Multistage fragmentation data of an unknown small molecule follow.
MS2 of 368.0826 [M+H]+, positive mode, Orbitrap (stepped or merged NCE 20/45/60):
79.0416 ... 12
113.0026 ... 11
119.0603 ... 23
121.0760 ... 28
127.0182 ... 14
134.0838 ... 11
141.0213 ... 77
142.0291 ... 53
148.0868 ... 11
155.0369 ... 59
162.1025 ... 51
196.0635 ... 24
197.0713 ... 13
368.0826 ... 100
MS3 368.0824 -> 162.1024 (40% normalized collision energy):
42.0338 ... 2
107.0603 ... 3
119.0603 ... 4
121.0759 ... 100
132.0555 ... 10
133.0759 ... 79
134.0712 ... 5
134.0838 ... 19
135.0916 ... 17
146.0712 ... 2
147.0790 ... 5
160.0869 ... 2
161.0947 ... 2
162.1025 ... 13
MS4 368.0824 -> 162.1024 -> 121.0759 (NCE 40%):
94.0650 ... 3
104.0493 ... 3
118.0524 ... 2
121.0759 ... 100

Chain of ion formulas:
C16H19ClN3O3S+ -(C7H7ClO3S)-> C9H12N3+ -(C2H3N)-> C7H9N2+
Formula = C16H18ClN3O3S
Smiles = COc1ccc(S(=O)(=O)N2CCN(c3ccncc3Cl)CC2)cc1
